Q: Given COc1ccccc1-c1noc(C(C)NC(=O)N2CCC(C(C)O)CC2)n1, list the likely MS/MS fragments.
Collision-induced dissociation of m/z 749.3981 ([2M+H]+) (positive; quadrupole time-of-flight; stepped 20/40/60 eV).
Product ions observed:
mz,intensity
112.1129,9
130.1229,16
156.1024,46
175.0520,2
199.1479,6
227.1384,22
246.0883,23
375.2029,100
CCS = 265.3
